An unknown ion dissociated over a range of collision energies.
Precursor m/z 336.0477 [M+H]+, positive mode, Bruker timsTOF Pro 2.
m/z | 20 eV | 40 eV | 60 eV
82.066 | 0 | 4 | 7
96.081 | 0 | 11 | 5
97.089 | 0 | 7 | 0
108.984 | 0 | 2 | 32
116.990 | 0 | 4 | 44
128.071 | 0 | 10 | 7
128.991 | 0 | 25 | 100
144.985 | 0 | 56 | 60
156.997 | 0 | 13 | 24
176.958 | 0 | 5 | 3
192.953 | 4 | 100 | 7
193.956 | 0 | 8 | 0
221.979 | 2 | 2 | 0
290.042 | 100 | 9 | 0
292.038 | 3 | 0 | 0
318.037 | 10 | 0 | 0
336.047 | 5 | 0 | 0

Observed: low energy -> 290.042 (C12H14ClFNO2S+) base peak; high energy -> 128.991 (C6H3ClF+) base peak.
1. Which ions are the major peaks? 290.042 C12H14ClFNO2S+, 192.953 C6H3ClFO2S+, 128.991 C6H3ClF+, 108.984 C6H2Cl+, 96.081 C6H10N+
2. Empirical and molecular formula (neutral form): C13H15ClFNO4S
3. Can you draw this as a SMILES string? CC1C(C(=O)O)CCCN1S(=O)(=O)c1ccc(Cl)cc1F
